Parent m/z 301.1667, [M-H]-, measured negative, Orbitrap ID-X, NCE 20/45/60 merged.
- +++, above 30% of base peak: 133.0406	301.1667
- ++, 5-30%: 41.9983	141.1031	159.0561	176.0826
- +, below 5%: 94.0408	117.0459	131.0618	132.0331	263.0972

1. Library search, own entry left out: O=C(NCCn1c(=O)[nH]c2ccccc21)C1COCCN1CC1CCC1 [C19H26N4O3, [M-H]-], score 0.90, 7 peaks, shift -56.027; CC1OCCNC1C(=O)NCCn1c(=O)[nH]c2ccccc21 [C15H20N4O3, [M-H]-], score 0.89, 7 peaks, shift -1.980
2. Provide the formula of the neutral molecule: C16H22N4O2
3. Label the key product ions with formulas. 176.0826 C9H10N3O-, 159.0561 C9H7N2O-, 141.1031 C7H13N2O-, 133.0406 C7H5N2O-, 41.9983 CNO-
4. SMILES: O=C(CCC1CCNC1)NCCn1c(=O)[nH]c2ccccc21
